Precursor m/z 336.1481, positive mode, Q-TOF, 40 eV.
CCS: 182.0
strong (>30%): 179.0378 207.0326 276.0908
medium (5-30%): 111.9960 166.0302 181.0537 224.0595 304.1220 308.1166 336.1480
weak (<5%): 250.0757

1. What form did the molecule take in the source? [M+H]+
2. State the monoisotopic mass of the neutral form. 335.1401
3. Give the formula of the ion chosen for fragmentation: C17H23ClN3O2+
4. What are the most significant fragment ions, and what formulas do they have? 276.0908 C14H15ClN3O+; 207.0326 C10H8ClN2O+; 179.0378 C9H8ClN2+
5. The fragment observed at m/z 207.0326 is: C10H8ClN2O+
6. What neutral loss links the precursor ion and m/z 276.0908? C3H8O
7. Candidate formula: C17H22ClN3O2
8. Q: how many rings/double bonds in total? 8
9. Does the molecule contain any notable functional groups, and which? amide, methoxy, pyridine, imidazole, aryl chloride
10. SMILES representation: CCc1nc2ccc(Cl)cn2c1C(=O)NC(C)C1(OC)CCC1
